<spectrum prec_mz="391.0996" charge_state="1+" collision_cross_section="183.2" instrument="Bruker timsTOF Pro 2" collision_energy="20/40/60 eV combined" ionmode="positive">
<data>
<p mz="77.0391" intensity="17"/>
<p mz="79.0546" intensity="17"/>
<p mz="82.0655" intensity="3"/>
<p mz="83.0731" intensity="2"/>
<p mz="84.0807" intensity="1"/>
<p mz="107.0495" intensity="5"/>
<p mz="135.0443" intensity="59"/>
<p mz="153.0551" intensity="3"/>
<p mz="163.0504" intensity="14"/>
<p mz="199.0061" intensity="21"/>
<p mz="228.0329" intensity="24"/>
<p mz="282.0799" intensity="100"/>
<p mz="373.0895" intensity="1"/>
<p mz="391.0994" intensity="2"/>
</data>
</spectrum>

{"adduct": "[M+H]+", "neutral_mass": "390.0919", "candidate_formulas": "C11H19ClN10S2 (-0.2 ppm), C15H22N2O6S2 (+1.0 ppm), C13H24FO8PS (+2.5 ppm), C14H23N4O3PS2 (-6.7 ppm), C13H17ClF2N8S (-7.8 ppm); 183 CHNOPSFCl formulas within 10 ppm", "formula": "C15H22N2O6S2", "precursor_ion": "C15H23N2O6S2+", "fragments": "282.0799 C13H16NO4S+, 228.0329 C9H10NO4S+, 199.0061 C8H7O4S+, 135.0443 C8H7O2+, 107.0495 C7H7O+, 79.0546 C6H7+, 77.0391 C6H5+", "smiles": "c1(C(=O)O)ccc(S(=O)(=O)N2CCCC(S(=O)(=O)N(C)C)C2)cc1C"}
